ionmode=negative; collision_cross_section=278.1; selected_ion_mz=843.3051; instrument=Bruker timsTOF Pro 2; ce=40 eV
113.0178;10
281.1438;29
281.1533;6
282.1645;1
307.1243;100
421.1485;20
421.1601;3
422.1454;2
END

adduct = [2M-H]-
formula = C18H26N6O2S2
fragments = 421.1485 C18H25N6O2S2-, 113.0178 C4H5N2S-
smiles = Cc1cnc(NC(=O)NCC2CCCC(CNC(=O)Nc3ncc(C)s3)C2)s1
